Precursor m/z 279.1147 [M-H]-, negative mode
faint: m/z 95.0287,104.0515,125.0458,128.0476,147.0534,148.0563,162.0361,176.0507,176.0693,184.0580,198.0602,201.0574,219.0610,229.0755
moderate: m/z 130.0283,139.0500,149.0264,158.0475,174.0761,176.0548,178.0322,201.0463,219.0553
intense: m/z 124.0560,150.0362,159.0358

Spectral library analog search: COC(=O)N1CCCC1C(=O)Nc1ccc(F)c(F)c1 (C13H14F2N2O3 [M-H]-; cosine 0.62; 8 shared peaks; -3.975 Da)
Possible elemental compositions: C14H17FN2O3 (-1.2 ppm), C7H17FN8OS (-3.7 ppm), C11H18F2N2O4 (-5.3 ppm), C12H17ClN6 (+5.9 ppm), C13H22ClFO3 (-7.8 ppm); 22 CHNOPSFCl formulas within 10 ppm
Which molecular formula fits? C14H17FN2O3
Connectivity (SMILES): COC(=O)N1CCCC1C(=O)Nc1ccc(F)cc1C
Instrument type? Bruker timsTOF Pro 2
CE: 60 eV
Collision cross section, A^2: 162.7
